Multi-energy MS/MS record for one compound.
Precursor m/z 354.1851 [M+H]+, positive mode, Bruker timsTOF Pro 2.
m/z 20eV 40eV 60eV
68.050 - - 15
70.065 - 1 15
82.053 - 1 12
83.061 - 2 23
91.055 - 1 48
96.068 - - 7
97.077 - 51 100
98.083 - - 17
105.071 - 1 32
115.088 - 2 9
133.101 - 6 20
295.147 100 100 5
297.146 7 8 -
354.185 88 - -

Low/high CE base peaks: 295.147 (C15H23N2O2S+) / 97.077 (C5H9N2+).
Q: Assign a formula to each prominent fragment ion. 295.147 C15H23N2O2S+; 133.101 C10H13+; 105.071 C8H9+; 97.077 C5H9N2+; 91.055 C7H7+; 83.061 C4H7N2+; 82.053 C4H6N2+; 70.065 C4H8N+
Suggest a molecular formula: C17H27N3O3S
Which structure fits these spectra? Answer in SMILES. c1cc(C(C)CC)ccc1S(=O)(=O)N1CCN(CCC(N)=O)CC1
